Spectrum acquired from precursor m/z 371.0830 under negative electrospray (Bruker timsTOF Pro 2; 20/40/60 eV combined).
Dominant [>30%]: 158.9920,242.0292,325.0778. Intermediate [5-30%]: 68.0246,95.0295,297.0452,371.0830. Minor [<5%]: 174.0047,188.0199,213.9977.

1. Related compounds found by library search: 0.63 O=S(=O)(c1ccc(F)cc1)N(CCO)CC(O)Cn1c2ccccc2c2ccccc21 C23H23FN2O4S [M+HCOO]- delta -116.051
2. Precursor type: [M+HCOO]-
3. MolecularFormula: C13H15FN4O3S
4. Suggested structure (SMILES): O=S(=O)(c1ccc(F)cc1)N1CCC(O)(Cn2ccnn2)C1
